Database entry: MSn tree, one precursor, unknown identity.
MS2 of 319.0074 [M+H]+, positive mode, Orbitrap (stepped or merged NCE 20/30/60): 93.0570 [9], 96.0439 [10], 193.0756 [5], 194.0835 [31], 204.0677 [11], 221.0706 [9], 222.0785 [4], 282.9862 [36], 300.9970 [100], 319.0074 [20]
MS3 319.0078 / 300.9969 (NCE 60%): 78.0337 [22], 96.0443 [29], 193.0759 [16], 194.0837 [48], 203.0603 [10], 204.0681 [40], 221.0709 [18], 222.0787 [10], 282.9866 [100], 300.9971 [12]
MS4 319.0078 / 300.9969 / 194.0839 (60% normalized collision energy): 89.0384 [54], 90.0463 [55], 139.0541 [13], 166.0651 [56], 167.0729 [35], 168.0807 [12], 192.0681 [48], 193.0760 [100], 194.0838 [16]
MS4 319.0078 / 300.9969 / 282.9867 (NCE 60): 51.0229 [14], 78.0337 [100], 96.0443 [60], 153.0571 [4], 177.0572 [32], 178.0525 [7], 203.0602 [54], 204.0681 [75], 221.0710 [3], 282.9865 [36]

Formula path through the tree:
C14H12BrN2O2+, minus H2O gives C14H10BrN2O+, minus CBrO gives C13H10N2+
C14H12BrN2O2+, minus H2O gives C14H10BrN2O+, minus H2O gives C14H8BrN2+
So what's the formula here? C14H11BrN2O2
What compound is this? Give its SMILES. O=C1Nc2ccc(Br)cc2C1(O)Cc1ccccn1
